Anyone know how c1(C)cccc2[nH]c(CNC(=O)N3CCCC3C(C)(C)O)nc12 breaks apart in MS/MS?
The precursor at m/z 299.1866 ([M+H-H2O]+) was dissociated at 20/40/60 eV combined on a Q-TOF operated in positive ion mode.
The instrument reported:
82.0295:3 "C4H4NO+"
109.0404:100 "C5H5N2O+"
132.0812:3
133.0892:8
148.1128:12
191.1551:59
299.1875:16 "C17H23N4O+"
CCS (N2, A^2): 177.0
